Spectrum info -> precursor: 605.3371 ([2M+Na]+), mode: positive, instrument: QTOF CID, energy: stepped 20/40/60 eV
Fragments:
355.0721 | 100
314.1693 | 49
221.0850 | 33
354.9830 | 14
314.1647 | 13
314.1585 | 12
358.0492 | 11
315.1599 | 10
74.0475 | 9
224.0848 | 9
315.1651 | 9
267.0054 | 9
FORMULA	C16H22FN3O
GROUPS	alcohol, secondary amine, benzene ring, pyrazole, aryl fluoride
NAME	2-ethyl-2-({[1-(3-fluorophenyl)-1H-pyrazol-3-yl]methyl}amino)butan-1-ol
SMILES	CCC(CC)(CO)NCc1ccn(-c2cccc(F)c2)n1
